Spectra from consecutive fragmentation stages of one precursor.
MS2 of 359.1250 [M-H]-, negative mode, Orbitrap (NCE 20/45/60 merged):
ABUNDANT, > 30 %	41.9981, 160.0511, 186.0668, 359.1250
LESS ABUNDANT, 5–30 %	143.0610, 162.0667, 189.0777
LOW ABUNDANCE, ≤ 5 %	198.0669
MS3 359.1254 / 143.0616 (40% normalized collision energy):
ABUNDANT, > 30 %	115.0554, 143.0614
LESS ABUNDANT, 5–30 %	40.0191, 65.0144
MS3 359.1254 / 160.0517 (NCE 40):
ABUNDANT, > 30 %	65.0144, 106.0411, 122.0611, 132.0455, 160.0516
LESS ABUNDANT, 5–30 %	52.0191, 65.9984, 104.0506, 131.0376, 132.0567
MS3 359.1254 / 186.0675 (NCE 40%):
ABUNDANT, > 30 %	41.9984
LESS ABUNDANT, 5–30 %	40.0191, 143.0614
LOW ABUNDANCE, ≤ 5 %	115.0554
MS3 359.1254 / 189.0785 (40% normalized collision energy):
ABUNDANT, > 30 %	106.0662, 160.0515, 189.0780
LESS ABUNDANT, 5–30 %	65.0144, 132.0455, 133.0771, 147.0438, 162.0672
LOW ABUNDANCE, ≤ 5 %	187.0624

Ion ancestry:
C19H15N6O2-, minus C10H8N4O2 gives C9H7N2-
C19H15N6O2-, minus C11H9N3O gives C8H6N3O-
C19H15N6O2-, minus C9H7N3O gives C10H8N3O-
C19H15N6O2-, minus C10H6N2O gives C9H9N4O-
{"formula": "C19H16N6O2", "smiles": "O=C(c1cc(-c2ccccc2)n[nH]1)N1CCc2nc3cc[nH]n3c(=O)c2C1"}
